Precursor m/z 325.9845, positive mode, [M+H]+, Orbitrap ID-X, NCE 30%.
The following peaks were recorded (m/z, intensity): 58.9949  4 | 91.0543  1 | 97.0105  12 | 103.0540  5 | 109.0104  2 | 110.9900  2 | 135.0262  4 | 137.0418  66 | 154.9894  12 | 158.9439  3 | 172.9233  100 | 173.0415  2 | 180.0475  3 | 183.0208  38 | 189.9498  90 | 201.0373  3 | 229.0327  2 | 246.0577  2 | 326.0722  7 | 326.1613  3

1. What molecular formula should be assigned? C13H12BrNO2S
2. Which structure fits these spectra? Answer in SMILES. O=C(NCC1(c2ccsc2)CC1)c1ccc(Br)o1
